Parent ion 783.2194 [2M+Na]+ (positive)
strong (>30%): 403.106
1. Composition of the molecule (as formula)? C16H20N4O5S
2. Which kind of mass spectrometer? Bruker timsTOF Pro 2
3. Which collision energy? 20 eV
4. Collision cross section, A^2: 269.3
